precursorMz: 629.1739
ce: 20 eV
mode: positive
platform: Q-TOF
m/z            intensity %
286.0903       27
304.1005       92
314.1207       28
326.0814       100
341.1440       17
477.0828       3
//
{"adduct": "[2M+Na]+", "formula": "C16H17NO3S"}
